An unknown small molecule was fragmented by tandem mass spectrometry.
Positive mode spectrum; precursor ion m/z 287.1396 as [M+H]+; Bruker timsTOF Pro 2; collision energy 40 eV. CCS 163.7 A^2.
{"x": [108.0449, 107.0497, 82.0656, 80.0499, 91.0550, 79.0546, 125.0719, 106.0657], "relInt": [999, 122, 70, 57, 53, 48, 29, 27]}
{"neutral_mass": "286.1317", "precursor_ion": "C16H19N2O3+", "fragments": "108.0449 C6H6NO+, 91.0550 C7H7+, 82.0656 C5H8N+, 80.0499 C5H6N+, 79.0546 C6H7+", "diagnostic_ions": "91.0550 = benzyl/tropylium", "formula": "C16H18N2O3", "rdbe": "9", "groups": "carboxylic acid, amide, benzene ring", "name": "2-methyl-3-[(1-methyl-1H-pyrrol-2-yl)formamido]-3-phenylpropanoic acid", "smiles": "CC(C(=O)O)C(NC(=O)c1cccn1C)c1ccccc1"}
